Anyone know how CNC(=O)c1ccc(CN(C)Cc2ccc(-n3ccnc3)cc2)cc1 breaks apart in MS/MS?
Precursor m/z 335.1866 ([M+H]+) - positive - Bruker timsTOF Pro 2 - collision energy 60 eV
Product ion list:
(77.039,11),
(89.039,14),
(90.047,18),
(91.054,8),
(103.055,19),
(117.058,17),
(130.065,78),
(144.069,41),
(157.076,100),
(158.084,99),
(172.087,54),
(186.103,51)
